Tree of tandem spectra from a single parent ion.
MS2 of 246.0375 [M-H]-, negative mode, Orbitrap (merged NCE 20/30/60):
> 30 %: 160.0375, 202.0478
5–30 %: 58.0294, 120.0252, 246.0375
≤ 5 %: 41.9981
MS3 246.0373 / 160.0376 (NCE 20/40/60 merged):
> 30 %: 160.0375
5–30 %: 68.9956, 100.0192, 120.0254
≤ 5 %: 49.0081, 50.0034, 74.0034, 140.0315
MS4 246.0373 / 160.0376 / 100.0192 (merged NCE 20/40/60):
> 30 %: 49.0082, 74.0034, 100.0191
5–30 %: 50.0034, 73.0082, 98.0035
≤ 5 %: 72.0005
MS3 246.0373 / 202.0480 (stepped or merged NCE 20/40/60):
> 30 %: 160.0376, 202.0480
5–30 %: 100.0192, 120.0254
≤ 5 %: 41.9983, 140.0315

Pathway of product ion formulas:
C10H7F3NO3-, minus C3H2O3 gives C7H5F3N-, minus F3H3 gives C7H2N-
C10H7F3NO3-, minus CO2 gives C9H7F3NO-
{"formula": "C10H8F3NO3", "smiles": "CC(=O)Nc1cc(C(=O)O)cc(C(F)(F)F)c1"}
